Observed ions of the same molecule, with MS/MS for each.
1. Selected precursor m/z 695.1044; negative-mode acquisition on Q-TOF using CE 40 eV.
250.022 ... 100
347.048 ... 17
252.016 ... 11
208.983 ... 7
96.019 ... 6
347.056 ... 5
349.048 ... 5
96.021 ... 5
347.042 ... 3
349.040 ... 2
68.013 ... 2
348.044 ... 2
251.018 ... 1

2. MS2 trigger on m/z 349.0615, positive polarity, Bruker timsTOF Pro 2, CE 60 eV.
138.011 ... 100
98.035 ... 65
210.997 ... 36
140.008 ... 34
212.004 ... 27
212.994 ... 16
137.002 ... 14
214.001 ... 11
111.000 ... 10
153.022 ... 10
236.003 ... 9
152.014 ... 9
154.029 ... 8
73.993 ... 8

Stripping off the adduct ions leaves 348.0558 from 695.1044 as [2M-H]-, 348.0542 from 349.0615 as [M+H]+.
MolecularFormula: C14H13ClN6OS
Can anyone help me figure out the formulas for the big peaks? from the [2M-H]- precursor, 250.022 C11H9ClN3S-, 96.019 C3H2N3O-
Write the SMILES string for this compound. C=CCn1c(SCc2nc(=O)[nH][nH]2)nnc1-c1cccc(Cl)c1
